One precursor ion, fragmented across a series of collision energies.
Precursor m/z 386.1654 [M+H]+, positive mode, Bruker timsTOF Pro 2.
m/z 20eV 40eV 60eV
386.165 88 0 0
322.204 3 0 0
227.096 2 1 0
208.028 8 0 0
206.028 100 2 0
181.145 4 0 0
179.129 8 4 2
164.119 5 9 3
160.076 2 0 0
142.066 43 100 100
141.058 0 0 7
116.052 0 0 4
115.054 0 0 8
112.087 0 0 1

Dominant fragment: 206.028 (C10H8NO2S+) at low energy, 142.066 (C10H8N+) at high energy.
Molecular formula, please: C19H23N5O2S. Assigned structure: CC(C)c1nc2n(n1)CCCC2NS(=O)(=O)Cc1cccc2cccnc12.
